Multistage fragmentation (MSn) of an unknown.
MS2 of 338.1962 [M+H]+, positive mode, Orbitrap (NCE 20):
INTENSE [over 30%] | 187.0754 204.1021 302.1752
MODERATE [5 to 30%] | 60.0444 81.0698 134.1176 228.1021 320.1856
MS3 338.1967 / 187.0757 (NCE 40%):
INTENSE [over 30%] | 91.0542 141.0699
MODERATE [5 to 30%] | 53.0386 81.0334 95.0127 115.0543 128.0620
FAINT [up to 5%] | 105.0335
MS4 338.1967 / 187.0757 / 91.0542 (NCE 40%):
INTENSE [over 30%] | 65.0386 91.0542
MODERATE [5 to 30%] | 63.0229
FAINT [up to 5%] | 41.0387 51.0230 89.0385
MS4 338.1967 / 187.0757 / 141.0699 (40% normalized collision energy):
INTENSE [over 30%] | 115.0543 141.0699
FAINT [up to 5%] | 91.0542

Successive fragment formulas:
C18H28NO5+, minus C6H17NO3 gives C12H11O2+, minus C5H4O2 gives C7H7+
C18H28NO5+, minus C6H17NO3 gives C12H11O2+, minus CH2O2 gives C11H9+
Composition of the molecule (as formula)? C18H27NO5
Structure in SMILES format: CC(C)(O)CC(CO)NC(=O)CC(O)CC(=O)Cc1ccccc1
